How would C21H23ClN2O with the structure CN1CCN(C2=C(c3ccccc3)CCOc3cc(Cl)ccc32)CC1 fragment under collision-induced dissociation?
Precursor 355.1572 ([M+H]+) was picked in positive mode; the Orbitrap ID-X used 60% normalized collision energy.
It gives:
220.0880  67 = C13H15ClN+; 219.0801  50 = C16H11O+; 192.0930  97 = C15H12+; 149.0149  37 = C9H6Cl+; 138.9941  40 = C7H4ClO+; 115.0539  38 = C9H7+; 105.0331  78 = C7H5O+; 103.0538  100 = C8H7+
